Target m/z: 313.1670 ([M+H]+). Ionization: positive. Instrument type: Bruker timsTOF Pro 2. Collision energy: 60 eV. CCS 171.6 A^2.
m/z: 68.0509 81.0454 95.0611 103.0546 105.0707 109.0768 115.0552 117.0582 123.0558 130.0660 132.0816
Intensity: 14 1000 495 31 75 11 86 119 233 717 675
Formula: C17H20N4O2
Any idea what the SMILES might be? CNC(=O)C1Cc2ccccc2CN1C(=O)CCc1c[nH]cn1
Name: (3S)-2-[3-(1H-imidazol-4-yl)propanoyl]-N-methyl-1,2,3,4-tetrahydroisoquinoline-3-carboxamide
